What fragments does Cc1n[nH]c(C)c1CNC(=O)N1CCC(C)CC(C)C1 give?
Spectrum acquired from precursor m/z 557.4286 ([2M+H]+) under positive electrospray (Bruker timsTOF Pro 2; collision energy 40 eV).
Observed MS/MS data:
x <- c(97.0765, 109.0766, 152.0821, 154.1225, 171.1489, 183.1495, 279.2185)
rel <- c(60, 8, 4, 9, 4, 5, 100)
annotation <- c("C5H9N2+", "C6H9N2+", "C7H10N3O+", "C9H16NO+", "C9H19N2O+", "C10H19N2O+", "C15H27N4O+")
Ion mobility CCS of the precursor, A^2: 237.5
